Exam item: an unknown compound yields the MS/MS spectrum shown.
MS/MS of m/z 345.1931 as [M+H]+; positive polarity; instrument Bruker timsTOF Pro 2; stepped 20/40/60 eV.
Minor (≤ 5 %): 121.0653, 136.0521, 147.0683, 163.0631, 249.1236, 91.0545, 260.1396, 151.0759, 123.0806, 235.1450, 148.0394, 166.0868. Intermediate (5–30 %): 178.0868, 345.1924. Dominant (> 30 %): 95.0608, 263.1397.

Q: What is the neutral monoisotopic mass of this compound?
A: 344.1848
Q: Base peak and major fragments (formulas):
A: 263.1397 C14H19N2O3+, 178.0868 C10H12NO2+, 95.0608 C5H7N2+
Q: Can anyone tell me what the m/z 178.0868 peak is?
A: C10H12NO2+
Q: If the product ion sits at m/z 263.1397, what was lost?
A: C4H6N2
Q: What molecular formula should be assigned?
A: C18H24N4O3
Q: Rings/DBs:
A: 9
Q: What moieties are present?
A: lactam, methoxy, tertiary amine, benzene ring, pyrazole
Q: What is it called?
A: 1-(3,5-dimethoxyphenyl)-3-{methyl[(1-methyl-1H-pyrazol-4-yl)methyl]amino}pyrrolidin-2-one
Q: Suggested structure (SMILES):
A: COc1cc(OC)cc(N2CCC(N(C)Cc3cnn(C)c3)C2=O)c1
